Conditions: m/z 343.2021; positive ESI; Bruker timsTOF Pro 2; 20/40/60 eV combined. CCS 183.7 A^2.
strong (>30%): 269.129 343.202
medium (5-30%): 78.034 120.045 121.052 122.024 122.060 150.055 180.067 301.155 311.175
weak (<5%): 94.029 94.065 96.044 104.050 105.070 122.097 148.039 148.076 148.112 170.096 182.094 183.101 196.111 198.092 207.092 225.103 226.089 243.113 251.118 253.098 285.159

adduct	[M+H]+
formula	C20H26N2O3
smiles	COCCn1cc(C(=O)N(c2cc(C)ccc2C)C(C)C)ccc1=O
